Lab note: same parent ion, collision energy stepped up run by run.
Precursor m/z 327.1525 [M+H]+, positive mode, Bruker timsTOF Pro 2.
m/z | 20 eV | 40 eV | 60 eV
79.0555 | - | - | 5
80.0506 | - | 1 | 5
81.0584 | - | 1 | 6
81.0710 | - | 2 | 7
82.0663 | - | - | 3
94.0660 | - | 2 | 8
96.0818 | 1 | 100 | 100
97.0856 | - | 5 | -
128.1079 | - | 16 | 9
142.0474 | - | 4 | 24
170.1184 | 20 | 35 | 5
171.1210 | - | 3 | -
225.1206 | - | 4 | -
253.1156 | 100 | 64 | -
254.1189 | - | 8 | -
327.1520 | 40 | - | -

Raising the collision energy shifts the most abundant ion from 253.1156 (C13H15F2N2O+) to 96.0818 (C6H10N+).
Which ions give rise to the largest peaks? 253.1156 C13H15F2N2O+, 170.1184 C9H16NO2+, 142.0474 C7H6F2N+, 128.1079 C7H14NO+, 96.0818 C6H10N+. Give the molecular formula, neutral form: C16H20F2N2O3. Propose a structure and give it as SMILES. COC(=O)CC1CCCCN1CC(=O)Nc1cc(F)ccc1F.
